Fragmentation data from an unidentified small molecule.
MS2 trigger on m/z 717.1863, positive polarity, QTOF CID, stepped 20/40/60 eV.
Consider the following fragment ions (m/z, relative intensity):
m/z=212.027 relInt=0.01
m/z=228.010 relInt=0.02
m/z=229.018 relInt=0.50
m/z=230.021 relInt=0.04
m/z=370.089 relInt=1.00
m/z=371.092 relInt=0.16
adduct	[2M+Na]+
neutral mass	347.0980
fragments	229.018 C10H8NNaO2S+
formula	C21H17NO2S
groups	benzene ring
smiles	O=S(Cc1cc(-c2ccccc2)on1)Cc1cccc2ccccc12
